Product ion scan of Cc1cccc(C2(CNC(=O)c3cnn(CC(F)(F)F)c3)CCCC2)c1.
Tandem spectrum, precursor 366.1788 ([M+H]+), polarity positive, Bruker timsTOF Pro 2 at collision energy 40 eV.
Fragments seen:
77.039 2
79.055 3
81.071 4 C6H9+
105.071 58
151.049 4 C5H6F3N2+
177.028 100 C6H4F3N2O+
194.054 20 C6H7F3N3O+
Ion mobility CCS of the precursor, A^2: 183.7
